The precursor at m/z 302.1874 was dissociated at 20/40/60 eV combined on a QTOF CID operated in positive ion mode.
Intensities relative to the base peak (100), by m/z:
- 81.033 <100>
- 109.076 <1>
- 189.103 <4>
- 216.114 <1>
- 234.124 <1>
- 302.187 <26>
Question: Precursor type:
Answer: [M+H]+
Question: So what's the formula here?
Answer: C17H23N3O2
Question: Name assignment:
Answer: N-cyclopentyl-2-(3,5-dimethyl-1H-pyrazol-1-yl)-N-[(furan-2-yl)methyl]acetamide
Question: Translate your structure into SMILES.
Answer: Cc1cc(C)n(CC(=O)N(Cc2ccco2)C2CCCC2)n1
